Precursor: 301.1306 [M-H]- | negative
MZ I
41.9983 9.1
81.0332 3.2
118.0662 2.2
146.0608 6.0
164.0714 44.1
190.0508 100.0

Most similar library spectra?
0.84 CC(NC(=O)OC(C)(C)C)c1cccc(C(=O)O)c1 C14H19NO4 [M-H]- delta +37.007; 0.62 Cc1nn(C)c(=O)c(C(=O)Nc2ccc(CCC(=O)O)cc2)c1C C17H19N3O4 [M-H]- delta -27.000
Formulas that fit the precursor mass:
C15H18N4O3 (0.0 ppm), C8H24ClN6O2P (-2.7 ppm), C10H21F3N4OS (-3.1 ppm), C9H19N8O2P (+3.4 ppm), C12H19FN4O4 (-3.8 ppm); 16 CHNOPSFCl formulas within 5 ppm
Give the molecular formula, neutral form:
C15H18N4O3
Fragment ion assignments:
190.0508 C10H8NO3-; 164.0714 C9H10NO2-; 146.0608 C9H8NO-; 81.0332 C3H3N3-; 41.9983 CNO-
functional_groups:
carboxylic acid; urea; benzene ring; pyrazole
Please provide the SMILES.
CCn1ccc(NC(=O)Nc2cccc(CCC(=O)O)c2)n1
Instrument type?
Orbitrap ID-X
CE:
stepped or merged NCE 15/20/60
